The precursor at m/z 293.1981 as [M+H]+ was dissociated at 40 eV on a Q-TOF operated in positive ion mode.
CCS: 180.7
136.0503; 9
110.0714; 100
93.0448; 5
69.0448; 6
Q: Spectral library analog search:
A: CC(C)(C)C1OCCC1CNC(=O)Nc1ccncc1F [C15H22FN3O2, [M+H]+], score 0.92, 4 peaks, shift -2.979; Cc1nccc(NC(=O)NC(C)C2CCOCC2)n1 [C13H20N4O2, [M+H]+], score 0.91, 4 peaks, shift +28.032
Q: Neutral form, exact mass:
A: 292.1899
Q: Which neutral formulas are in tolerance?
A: C15H24N4O2 (+3.1 ppm), C10H25ClN8 (+6.0 ppm), C12H28N4O2S (-8.5 ppm); 11 CHNOPSFCl formulas within 10 ppm
Q: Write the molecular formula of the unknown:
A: C15H24N4O2
Q: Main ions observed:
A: 136.0503 C6H6N3O+, 110.0714 C5H8N3+, 69.0448 C3H5N2+
Q: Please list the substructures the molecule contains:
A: urea, pyrimidine
Q: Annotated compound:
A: 3-{[(2S,3R)-2-tert-butyloxolan-3-yl]methyl}-1-(2-methylpyrimidin-4-yl)urea
Q: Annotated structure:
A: Cc1nccc(NC(=O)NCC2CCOC2C(C)(C)C)n1
